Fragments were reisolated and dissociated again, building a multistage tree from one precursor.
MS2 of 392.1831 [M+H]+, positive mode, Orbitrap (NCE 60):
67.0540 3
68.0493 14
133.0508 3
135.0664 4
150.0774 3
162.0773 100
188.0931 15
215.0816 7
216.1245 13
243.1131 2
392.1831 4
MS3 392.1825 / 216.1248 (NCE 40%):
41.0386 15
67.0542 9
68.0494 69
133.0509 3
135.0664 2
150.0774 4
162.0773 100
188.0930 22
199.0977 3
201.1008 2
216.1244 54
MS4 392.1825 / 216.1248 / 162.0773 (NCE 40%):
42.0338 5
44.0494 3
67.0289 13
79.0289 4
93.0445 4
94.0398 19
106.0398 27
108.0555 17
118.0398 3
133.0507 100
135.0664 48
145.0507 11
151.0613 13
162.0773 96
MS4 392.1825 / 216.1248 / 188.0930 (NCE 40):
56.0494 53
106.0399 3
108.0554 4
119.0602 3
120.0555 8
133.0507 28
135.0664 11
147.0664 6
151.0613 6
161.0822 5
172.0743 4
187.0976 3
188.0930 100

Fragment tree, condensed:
C20H22N7O2+, minus C9H8N2O2 gives C11H14N5+, minus C4H6 gives C7H8N5+
C20H22N7O2+, minus C9H8N2O2 gives C11H14N5+, minus C2H4 gives C9H10N5+
Give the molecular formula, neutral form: C20H21N7O2
Compound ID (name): 1-[1-(7-methyl-7H-purin-6-yl)piperidin-4-yl]-3-phenylimidazolidine-2,4-dione
What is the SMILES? Cn1cnc2ncnc(N3CCC(N4CC(=O)N(c5ccccc5)C4=O)CC3)c21
